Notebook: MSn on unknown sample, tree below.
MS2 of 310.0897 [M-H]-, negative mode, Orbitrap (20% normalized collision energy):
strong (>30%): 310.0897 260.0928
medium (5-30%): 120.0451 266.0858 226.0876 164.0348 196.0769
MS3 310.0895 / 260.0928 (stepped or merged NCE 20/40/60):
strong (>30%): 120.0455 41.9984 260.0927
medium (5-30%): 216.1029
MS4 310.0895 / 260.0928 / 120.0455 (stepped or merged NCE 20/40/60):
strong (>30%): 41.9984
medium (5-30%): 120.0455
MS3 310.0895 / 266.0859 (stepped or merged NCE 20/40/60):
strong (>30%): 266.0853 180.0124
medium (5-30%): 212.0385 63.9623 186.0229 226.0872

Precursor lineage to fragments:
C15H14F2NO4-, minus CF2 gives C14H14NO4-, minus C7H8O3 gives C7H6NO-
Molecular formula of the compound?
C15H15F2NO4
Structure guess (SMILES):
O=C(O)c1cccc(C(=O)NCC23OCCCC2C3(F)F)c1
